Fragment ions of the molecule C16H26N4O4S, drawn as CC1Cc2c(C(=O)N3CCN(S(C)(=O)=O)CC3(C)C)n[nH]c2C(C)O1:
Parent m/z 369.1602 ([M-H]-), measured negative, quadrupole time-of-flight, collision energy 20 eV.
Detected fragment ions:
> 30 %: m/z 220.1097 [C11H14N3O2-], 291.1831 [C15H23N4O2-], 369.1605 [C16H25N4O4S-]
5–30 %: m/z 94.9807
